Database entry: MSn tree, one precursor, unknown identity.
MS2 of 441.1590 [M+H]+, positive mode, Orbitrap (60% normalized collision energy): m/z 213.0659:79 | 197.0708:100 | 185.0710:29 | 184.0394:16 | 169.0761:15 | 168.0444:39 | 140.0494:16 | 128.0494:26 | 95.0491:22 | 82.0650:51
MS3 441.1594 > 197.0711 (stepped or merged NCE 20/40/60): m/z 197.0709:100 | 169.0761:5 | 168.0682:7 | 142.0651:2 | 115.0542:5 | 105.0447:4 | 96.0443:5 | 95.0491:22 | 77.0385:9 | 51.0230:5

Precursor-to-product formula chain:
C22H25N4O4S+ -(C10H16N2O3S)-> C12H9N2O+
FORMULA: C22H24N4O4S
SMILES: O=C1CCCCN1C1CCN(S(=O)(=O)c2cnc3onc(-c4ccccc4)c3c2)CC1
